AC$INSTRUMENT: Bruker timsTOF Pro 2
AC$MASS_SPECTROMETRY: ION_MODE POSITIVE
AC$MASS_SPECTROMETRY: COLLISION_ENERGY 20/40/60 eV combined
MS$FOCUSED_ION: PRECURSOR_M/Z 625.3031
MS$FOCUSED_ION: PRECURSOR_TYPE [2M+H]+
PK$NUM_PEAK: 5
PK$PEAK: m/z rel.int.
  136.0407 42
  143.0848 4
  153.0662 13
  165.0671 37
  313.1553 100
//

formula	C18H20N2O3
smiles	Cc1cc(C(=O)NCC2CCOC2c2ccccc2)cc(O)n1
name	2-hydroxy-6-methyl-N-{[(2R,3S)-2-phenyloxolan-3-yl]methyl}pyridine-4-carboxamide
